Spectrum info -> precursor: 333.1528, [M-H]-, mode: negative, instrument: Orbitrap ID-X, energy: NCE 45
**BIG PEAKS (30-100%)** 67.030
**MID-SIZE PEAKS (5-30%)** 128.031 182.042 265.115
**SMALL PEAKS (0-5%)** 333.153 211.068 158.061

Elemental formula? C17H20F2N4O
Tentative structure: CC(C(=O)Nc1ccc(F)c(F)c1)N1CCCC(n2cccn2)C1
